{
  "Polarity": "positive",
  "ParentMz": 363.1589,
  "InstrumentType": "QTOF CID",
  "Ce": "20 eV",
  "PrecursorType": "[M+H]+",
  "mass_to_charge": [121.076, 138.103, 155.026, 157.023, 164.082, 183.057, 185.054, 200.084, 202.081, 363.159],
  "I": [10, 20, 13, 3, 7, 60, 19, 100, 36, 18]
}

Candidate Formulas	C23H22O4 (-0.5 ppm), C18H23ClN4O2 (+1.8 ppm), C12H28Cl2N4O4 (+7.9 ppm); 88 CHNOPSFCl formulas within 10 ppm
Formula	C18H23ClN4O2
Name	1-[2-(5-chloro-2-ethoxyphenyl)ethyl]-3-(4,5,6,7-tetrahydro-1H-indazol-5-yl)urea
Smiles	CCOc1ccc(Cl)cc1CCNC(=O)NC1CCc2[nH]ncc2C1
